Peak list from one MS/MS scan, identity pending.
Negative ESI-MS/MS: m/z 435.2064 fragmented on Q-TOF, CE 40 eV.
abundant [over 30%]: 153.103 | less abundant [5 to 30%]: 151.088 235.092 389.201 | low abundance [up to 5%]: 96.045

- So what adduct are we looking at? [M+HCOO]-
- What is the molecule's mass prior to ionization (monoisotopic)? 390.2089
- What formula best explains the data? C20H30N4O2S
- In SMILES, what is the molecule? C12CCCN(C(=O)NCC3CCN(Cc4cccs4)CC3)C1CN(C)C2=O
